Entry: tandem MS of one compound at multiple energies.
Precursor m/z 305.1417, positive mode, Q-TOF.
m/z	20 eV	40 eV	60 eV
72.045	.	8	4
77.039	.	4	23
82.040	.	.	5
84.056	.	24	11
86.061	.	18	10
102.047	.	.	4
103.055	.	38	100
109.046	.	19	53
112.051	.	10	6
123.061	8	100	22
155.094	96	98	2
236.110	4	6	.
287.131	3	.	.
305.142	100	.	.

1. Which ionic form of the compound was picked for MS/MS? [M+H]+
2. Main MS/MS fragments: 123.061 C8H8F+; 109.046 C7H6F+; 86.061 C4H8NO+; 84.056 C3H6N3+; 77.039 C6H5+
3. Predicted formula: C15H17FN4O2
4. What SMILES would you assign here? O=C(CCc1ccccc1F)N1CCOC(c2nc[nH]n2)C1
